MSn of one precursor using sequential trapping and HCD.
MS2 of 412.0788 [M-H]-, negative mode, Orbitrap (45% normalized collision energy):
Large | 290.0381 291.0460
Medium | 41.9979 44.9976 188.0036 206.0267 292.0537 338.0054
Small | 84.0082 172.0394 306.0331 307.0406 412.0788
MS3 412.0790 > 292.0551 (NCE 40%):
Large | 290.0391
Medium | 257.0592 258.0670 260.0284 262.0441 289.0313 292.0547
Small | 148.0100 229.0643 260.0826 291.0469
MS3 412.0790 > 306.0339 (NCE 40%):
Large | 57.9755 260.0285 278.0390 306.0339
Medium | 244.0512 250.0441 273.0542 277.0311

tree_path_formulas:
C20H18N3O3S2- -(C4H8O2S)-> C16H10N3OS-
1. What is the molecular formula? C20H19N3O3S2
2. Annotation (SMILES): CC(C)(C)S(=O)(=O)c1cc2c(Nc3ccc4scnc4c3)ccnc2cc1O
